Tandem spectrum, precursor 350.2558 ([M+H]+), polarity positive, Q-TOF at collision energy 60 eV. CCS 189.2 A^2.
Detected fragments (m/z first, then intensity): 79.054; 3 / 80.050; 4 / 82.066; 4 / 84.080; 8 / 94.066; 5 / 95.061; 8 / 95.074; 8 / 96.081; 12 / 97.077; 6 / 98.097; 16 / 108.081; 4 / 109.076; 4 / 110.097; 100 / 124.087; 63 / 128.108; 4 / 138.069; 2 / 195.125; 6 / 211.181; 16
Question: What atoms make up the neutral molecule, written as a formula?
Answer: C18H31N5O2
Question: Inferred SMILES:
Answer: Cc1n[nH]c(C)c1NC(=O)CN1CCCC(CNC(=O)C(C)(C)C)C1
Question: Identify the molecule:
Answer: N-[(1-{[(3,5-dimethyl-1H-pyrazol-4-yl)carbamoyl]methyl}piperidin-3-yl)methyl]-2,2-dimethylpropanamide
